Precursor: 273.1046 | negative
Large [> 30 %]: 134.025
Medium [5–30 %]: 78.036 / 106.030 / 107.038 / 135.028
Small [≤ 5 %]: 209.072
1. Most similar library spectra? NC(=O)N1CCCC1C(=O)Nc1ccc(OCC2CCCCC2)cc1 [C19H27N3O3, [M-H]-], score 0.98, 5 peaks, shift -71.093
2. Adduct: [M-H]-
3. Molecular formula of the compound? C15H15FN2O2
4. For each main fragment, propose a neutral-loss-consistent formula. 209.072 C13H9N2O-, 134.025 C7H4NO2-, 107.038 C6H5NO-, 106.030 C6H4NO-
5. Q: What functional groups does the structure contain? amide; methoxy; aniline nitrogen; benzene ring; aryl fluoride
6. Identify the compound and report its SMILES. COc1ccc(NC(=O)CNc2ccccc2F)cc1
7. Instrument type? Bruker timsTOF Pro 2
8. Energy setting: 40 eV
9. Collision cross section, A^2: 167.2
